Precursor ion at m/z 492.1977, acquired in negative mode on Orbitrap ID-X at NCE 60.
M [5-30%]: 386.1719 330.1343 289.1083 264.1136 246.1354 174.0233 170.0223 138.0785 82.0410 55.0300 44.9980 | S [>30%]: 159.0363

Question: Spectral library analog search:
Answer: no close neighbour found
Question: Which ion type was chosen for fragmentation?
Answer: [M+HCOO]-
Question: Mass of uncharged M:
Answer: 447.1994
Question: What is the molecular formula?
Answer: C21H24F3N7O
Question: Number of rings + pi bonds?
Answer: 12
Question: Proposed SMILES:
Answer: C1C(Nc2nc(C)nc(NC)n2)CCCC1C(=O)NCc1ccc(C#N)cc1C(F)(F)F
